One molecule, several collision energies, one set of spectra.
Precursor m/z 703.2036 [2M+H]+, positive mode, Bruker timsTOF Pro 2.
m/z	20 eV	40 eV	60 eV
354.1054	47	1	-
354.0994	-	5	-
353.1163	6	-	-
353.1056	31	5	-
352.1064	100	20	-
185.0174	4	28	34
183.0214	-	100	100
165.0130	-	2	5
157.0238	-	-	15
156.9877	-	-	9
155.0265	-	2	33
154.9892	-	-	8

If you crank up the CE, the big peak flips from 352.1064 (C16H19ClN3O4+) to 183.0214 (C9H8ClO2+).
Which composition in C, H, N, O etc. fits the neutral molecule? C16H18ClN3O4. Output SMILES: CCOc1cc(Cl)ccc1C(=O)N1CC(O)CC1c1nc(C)no1. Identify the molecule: (3R,5R)-1-(4-chloro-2-ethoxybenzoyl)-5-(3-methyl-1,2,4-oxadiazol-5-yl)pyrrolidin-3-ol.
